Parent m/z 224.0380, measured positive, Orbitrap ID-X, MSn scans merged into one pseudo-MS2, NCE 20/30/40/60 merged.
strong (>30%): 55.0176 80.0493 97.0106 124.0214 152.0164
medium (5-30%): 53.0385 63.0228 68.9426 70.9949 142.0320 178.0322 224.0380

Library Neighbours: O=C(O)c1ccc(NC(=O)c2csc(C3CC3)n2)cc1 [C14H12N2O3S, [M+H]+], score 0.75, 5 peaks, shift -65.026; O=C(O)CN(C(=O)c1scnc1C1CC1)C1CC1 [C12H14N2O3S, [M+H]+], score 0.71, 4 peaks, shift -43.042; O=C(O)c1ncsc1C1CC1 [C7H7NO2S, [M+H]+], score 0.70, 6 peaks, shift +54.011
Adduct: [M+H]+
Neutral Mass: 223.0303
Formula: C10H9NO3S
Precursor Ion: C10H10NO3S+
Fragments: 152.0164 C7H6NOS+; 124.0214 C6H6NS+; 55.0176 C3H3O+
Rdbe: 7
Smiles: c1c(C(=O)O)ccc2c1NC(=O)CCS2
Name: 4-oxo-2,3,4,5-tetrahydro-1,5-benzothiazepine-7-carboxylic acid
